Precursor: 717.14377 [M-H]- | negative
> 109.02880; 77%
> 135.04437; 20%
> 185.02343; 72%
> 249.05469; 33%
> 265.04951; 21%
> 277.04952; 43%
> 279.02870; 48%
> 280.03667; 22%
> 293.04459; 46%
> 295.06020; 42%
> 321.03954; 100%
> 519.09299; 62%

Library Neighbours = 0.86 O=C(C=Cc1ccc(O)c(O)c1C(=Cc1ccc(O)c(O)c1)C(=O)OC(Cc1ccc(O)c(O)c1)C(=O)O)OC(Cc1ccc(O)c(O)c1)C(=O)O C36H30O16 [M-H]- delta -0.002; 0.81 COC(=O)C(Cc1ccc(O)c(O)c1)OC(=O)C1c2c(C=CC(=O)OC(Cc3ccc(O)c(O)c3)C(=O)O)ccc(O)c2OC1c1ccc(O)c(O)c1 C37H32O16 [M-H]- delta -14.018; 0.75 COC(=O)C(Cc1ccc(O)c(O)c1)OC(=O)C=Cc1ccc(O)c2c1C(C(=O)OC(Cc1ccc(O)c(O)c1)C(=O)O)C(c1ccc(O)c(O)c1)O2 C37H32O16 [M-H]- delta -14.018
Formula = C36H30O16
Fragments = 519.09299 C27H19O11-; 321.03954 C18H9O6-; 295.06020 C17H11O5-; 293.04459 C17H9O5-; 279.02870 C16H7O5-; 277.04952 C17H9O4-; 185.02343 C11H5O3-; 109.02880 C6H5O2-
Class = Phenylpropanoids and polyketides / 2-arylbenzofuran flavonoids
Np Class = Shikimates and Phenylpropanoids; Lignans
Smiles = O=C(C=Cc1ccc(O)c2c1C(C(=O)OC(Cc1ccc(O)c(O)c1)C(=O)O)C(c1ccc(O)c(O)c1)O2)OC(Cc1ccc(O)c(O)c1)C(=O)O
Name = Salvianolic acid B
Main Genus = Salvia
Instrument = Orbitrap ID-X
Collision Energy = NCE 15/20/60 merged
